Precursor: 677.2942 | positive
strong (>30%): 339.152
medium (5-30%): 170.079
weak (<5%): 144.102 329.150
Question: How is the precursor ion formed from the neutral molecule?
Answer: [2M+H]+
Question: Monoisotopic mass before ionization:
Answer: 338.1442
Question: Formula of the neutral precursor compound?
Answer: C17H20F2N2O3
Question: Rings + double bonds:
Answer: 8
Question: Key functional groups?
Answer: ester, methoxy, urea, benzene ring, aryl fluoride
Question: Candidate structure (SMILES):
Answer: COC(=O)C1CCC(NC(=O)NC2CC2c2c(F)cccc2F)C1
Question: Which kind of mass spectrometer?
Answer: Bruker timsTOF Pro 2
Question: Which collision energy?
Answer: 20 eV
Question: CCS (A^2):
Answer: 260.1
